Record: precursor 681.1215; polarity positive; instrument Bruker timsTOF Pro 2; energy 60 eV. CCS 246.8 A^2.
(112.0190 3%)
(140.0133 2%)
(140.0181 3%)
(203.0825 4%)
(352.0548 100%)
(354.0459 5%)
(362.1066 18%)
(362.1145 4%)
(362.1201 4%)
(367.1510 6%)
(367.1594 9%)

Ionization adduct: [2M+Na]+
Neutral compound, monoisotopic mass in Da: 329.0657
Which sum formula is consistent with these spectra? C16H15N3OS2
2D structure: Cc1csc(-c2ccc(NC(=O)CCc3nccs3)cc2)n1
